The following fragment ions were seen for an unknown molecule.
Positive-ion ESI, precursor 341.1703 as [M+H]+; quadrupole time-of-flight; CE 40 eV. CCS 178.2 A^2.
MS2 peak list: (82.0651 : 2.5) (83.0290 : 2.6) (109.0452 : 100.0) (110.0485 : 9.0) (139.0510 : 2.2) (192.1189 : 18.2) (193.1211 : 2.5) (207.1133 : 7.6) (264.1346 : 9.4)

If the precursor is [M+H]+, then M = 341.1703 - 1.0073 = 340.1630 Da.
How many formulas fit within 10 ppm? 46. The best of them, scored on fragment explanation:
C12H20F4N6O -1.3 ppm, 82%
C15H19F3N6 +2.0 ppm, 82%
C17H25FN2O2S +2.8 ppm, 100%
C10H22F2N8OS +7.3 ppm, 94%
C14H21FN6O3 -8.5 ppm, 100%
Explained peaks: C17H25FN2O2S ties C14H21FN6O3. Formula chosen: C17H25FN2O2S (+2.8 ppm, RDBE 6).
Identify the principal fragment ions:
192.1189 C12H15FN+, loss of C5H11NO2S
109.0452 C7H6F+, loss of C10H20N2O2S; fluorobenzyl
Putative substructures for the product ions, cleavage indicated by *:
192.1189 *C1CCN(Cc2ccccc2F)CC1
109.0452 *Cc1ccccc1F
Verdict: O=S(=O)(CC1CCC1)NC1CCN(Cc2ccccc2F)CC1 (formula C17H25FN2O2S).
